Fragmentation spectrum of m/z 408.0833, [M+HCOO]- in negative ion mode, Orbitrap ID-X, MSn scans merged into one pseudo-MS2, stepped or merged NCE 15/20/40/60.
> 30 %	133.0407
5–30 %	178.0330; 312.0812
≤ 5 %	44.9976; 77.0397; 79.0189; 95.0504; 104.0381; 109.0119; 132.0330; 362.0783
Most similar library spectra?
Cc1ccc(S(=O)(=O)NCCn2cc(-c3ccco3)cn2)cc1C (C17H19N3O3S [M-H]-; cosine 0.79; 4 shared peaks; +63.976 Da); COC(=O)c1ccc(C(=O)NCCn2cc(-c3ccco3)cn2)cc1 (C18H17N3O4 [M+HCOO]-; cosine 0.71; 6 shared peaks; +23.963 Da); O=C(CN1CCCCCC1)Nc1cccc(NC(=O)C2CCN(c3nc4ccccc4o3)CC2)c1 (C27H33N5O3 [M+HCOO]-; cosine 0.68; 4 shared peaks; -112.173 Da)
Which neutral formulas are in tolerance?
C17H15F2N3O2S (-0.6 ppm), C10H15FN7O5P (-1.5 ppm), C12H10F5N7O (-4.4 ppm); 59 CHNOPSFCl formulas within 5 ppm
Which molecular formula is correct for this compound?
C17H15F2N3O2S
Calculated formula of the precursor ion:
C18H16F2N3O4S-
Main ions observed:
312.0812 C16H14N3O2S-; 178.0330 C9H8NOS-; 133.0407 C7H5N2O-
functional_groups:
amide; thioether; benzene ring; furan; pyrazole
Structure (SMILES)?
O=C(NCCn1cc(-c2ccoc2)cn1)c1ccccc1SC(F)F
Putative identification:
2-[(difluoromethyl)sulfanyl]-N-{2-[4-(furan-3-yl)-1H-pyrazol-1-yl]ethyl}benzamide
